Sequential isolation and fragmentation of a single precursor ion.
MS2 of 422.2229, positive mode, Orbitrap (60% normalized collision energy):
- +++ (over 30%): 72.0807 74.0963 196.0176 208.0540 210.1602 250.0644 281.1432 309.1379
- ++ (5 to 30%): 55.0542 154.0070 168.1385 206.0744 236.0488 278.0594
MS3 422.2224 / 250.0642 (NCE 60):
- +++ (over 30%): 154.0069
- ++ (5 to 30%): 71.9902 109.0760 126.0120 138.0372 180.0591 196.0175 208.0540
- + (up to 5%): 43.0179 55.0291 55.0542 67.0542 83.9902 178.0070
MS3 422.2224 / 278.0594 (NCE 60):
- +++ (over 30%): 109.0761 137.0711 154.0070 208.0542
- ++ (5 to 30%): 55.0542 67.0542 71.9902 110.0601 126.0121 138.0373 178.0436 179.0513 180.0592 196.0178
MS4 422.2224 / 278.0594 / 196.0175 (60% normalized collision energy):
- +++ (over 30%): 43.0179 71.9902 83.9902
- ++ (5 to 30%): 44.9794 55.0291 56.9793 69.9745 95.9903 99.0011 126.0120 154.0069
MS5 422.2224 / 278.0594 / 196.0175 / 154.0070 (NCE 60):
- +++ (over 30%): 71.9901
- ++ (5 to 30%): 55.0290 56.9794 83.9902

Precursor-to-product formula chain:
C20H32N5O3S+, minus C9H20N2O gives C11H12N3O2S+
C20H32N5O3S+, minus C8H20N2 gives C12H12N3O3S+, minus C5H6O gives C7H6N3O2S+, minus C2H2O gives C5H4N3OS+
- Which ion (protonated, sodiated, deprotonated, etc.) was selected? [M+H]+
- Molecular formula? C20H31N5O3S
- Molecular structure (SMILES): CCCCNC(=O)C1CCN(c2nc(NC(C)=O)c(C(=O)N3CCCC3)s2)CC1
- Molecule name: N-BUTYL-1-[4-ACETAMIDO-5-(PYRROLIDINE-1-CARBONYL)-1,3-THIAZOL-2-YL]PIPERIDINE-4-CARBOXAMIDE
